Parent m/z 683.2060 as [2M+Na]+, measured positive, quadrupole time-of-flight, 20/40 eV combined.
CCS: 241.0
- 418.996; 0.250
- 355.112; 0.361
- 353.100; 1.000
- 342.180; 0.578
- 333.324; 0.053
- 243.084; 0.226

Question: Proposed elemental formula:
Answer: C14H22N2O3S2
